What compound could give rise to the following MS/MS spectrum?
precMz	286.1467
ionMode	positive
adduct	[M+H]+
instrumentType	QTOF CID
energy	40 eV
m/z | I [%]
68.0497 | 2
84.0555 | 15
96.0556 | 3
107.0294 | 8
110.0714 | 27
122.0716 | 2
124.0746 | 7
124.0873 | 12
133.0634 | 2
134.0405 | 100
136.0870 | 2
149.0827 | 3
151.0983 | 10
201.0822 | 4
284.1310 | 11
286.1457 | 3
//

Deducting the [M+H]+ adduct from the precursor gives 286.1467 - 1.0073 = 285.1394 Da.
10 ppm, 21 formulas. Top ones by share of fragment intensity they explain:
C15H16FN5 +1.6 ppm, 100%
C8H24N5O2PS +2.1 ppm, 68%
C12H17F2N5O -2.4 ppm, 98%
C7H20FN7O2S +3.9 ppm, 68%
Equal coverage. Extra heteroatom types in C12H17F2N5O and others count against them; C15H16FN5 stands (+1.6 ppm, RDBE 10).
So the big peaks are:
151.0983 C7H11N4+, loss of C8H6FN
134.0405 C8H5FN+, loss of C7H12N4
124.0873 C6H10N3+, loss of C9H7FN2
124.0746 C5H8N4+, loss of C10H9FN
110.0714 C5H8N3+, loss of C10H9FN2
107.0294 C7H4F+, loss of C8H13N5
84.0555 C3H6N3+, loss of C12H11FN2
Here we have 4-fluoro-3-{[3-(5-methyl-1H-1,2,4-triazol-3-yl)pyrrolidin-1-yl]methyl}benzonitrile, C15H16FN5, whose SMILES is C1CC(c2n[nH]c(C)n2)CN1Cc1cc(C#N)ccc1F.
